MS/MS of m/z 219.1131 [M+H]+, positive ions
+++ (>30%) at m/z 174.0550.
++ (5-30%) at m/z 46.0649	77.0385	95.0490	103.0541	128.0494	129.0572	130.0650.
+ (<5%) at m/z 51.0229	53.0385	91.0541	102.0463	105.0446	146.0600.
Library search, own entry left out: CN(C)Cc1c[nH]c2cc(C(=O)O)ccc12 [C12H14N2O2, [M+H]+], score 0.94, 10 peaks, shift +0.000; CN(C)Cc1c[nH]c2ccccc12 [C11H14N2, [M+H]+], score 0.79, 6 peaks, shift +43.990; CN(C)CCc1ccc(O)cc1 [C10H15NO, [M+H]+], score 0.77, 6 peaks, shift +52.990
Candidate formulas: C12H14N2O2 (+1.4 ppm), C9H15FN2O3 (-3.9 ppm)
Formula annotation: C12H14N2O2
State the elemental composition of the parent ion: C12H15N2O2+
Is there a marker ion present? 130.0650 = indolylmethyl (quinolinium), 77.0385 = phenyl
Canonical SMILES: c1c(C(=O)O)ccc2[nH]cc(CN(C)C)c12
MS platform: Orbitrap ID-X, MSn scans merged into one pseudo-MS2
Collision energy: stepped or merged NCE 15/20/40/60
